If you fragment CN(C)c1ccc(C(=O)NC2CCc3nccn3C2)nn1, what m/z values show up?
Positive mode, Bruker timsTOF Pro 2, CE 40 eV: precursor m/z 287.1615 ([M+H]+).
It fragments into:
over 30%: 164.0824 [C8H10N3O+] | 5 to 30%: 81.0450 [C4H5N2+],82.0527 [C4H6N2+],94.0654 [C6H8N+],95.0604 [C5H7N2+],119.0603 [C7H7N2+],121.0763 [C7H9N2+],122.0601,124.0873 [C6H10N3+],150.0667 [C7H8N3O+] | up to 5%: 93.0452 [C5H5N2+],106.0529 [C6H6N2+],122.0714 [C6H8N3+],205.1086 [C10H13N4O+],242.1044 [C12H12N5O+],287.1605 [C14H19N6O+]
